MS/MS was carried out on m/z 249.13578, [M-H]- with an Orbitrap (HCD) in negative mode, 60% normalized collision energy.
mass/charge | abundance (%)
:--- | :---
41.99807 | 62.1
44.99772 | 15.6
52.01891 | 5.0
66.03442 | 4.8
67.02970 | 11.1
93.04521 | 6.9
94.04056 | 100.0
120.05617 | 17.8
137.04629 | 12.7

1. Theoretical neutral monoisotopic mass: 250.1430
2. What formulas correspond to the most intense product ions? 137.04629 C5H5N4O-; 120.05617 C6H6N3-; 94.04056 C4H4N3-; 41.99807 CNO-
3. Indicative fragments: 41.99807 = cyanate
4. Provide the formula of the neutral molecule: C12H18N4O2
5. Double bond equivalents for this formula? 6
6. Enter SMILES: CC(Nc1ccc(C(N)=O)nn1)C1CCOCC1
